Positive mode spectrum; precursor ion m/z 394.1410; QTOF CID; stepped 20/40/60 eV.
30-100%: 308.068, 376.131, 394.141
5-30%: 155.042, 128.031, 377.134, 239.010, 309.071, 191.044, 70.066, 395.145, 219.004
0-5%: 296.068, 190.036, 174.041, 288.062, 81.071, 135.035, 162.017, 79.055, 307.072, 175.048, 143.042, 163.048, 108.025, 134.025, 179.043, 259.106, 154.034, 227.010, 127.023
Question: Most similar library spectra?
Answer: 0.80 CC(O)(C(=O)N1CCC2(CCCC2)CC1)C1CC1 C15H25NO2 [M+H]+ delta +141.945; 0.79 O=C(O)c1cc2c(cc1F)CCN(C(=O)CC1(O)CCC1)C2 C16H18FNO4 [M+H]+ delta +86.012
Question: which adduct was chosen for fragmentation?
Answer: [M+H]+
Question: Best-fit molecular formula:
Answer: C16H22F3N3O3S
Question: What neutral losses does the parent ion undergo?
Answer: H2O (water) to 376.131
Question: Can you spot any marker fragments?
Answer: 70.066 = pyrrolinium (proline/pyrrolidine immonium)
Question: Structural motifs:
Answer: alcohol; sulfonamide; pyridine; pyrrolidine; trifluoromethyl
Question: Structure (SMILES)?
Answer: O=S(=O)(c1cnc(NCCC2(O)CCC2)c(C(F)(F)F)c1)N1CCCC1
